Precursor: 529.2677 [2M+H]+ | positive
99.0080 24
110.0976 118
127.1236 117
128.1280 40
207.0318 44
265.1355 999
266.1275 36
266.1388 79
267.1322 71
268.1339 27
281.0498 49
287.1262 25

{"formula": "C14H20N2OS", "smiles": "NC1CCC2CN(C(=O)CCc3cccs3)CC12", "instrument": "Bruker timsTOF Pro 2", "collision_energy": "20/40/60 eV combined", "ccs": "218.4"}
